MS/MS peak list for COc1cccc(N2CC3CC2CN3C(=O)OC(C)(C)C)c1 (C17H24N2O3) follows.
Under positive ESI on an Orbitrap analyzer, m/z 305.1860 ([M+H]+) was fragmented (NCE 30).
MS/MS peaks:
{"peaks": {"57.0696": [6, "C4H9+"],"82.0648": [20, "C5H8N+"],"188.1068": [18, "C12H14NO+"],"205.1334": [34, "C12H17N2O+"],"249.1234": [100, "C13H17N2O3+"]}}
